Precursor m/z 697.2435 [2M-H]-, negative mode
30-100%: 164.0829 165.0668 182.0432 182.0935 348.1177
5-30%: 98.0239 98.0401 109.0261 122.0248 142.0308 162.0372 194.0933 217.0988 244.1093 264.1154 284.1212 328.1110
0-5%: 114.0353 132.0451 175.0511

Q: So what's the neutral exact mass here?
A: 349.1249
Q: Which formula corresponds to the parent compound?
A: C14H18F3N3O4
Q: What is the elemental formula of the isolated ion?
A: C28H35F6N6O8-
Q: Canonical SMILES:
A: CC(C)c1noc(CCC(=O)N2CC(C(=O)O)C(C(F)(F)F)C2)n1
Q: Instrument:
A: Bruker timsTOF Pro 2
Q: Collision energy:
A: 60 eV
Q: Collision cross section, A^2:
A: 248.7
